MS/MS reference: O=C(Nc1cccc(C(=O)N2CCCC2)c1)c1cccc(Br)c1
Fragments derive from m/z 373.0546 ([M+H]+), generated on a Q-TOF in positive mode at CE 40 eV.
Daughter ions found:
**tall [30-100%]** 301.982 [C14H9BrNO2+] / 182.945 [C7H4BrO+]
**medium [5-30%]** 195.068 [C13H9NO+] / 273.986 [C13H9BrNO+] / 255.976 [C13H7BrN+] / 373.055 [C18H18BrN2O2+] / 168.058 / 245.993 [C12H9BrN+]
**short [0-5%]** 154.950 [C6H4Br+] / 98.061 [C5H8NO+] / 167.074 [C12H9N+]
CCS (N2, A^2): 186.6
